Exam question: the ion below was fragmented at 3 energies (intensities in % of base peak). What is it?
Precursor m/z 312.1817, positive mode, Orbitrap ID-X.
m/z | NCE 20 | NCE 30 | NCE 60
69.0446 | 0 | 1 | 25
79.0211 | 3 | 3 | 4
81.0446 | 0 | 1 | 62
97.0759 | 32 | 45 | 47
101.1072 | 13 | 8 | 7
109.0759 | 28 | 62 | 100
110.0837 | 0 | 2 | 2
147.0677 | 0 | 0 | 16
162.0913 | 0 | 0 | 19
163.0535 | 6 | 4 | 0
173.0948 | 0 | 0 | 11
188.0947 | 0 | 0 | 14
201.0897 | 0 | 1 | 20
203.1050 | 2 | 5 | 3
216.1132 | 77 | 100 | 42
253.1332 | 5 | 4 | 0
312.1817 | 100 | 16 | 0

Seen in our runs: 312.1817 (C17H22N5O+) tops the low-energy scan, 109.0759 (C6H9N2+) tops the high-energy scan.
Adduct: [M+H]+
Formula: C17H21N5O
Smiles: CCn1ccnc1CNc1ncc(-c2ccc(OC)cc2)n1C
